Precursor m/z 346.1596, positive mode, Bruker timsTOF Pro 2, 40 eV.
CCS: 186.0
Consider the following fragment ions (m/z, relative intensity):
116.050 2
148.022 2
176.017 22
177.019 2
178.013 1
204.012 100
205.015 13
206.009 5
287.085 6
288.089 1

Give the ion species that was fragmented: [M+H]+
What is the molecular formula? C18H23N3O2S
Annotation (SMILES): CC(C)NC1CCCN(C(=O)c2cccc(Oc3nccs3)c2)C1
